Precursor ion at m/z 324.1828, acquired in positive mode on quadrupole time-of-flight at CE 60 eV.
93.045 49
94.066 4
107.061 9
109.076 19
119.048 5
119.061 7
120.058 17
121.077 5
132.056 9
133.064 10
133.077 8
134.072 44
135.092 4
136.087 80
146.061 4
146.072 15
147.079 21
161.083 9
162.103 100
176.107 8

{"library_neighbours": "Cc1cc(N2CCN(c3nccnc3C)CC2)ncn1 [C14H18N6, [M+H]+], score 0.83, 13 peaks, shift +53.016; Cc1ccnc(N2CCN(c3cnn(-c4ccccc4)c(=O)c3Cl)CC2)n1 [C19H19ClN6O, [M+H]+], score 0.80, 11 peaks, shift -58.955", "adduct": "[M+H]+", "formula": "C18H21N5O", "precursor_ion": "C18H22N5O+", "groups": "tertiary amine; benzene ring; piperazine", "smiles": "Cc1nccnc1N1CCN(C(C)c2nc3ccccc3o2)CC1", "name": "2-{1-[4-(3-methylpyrazin-2-yl)piperazin-1-yl]ethyl}-1,3-benzoxazole"}
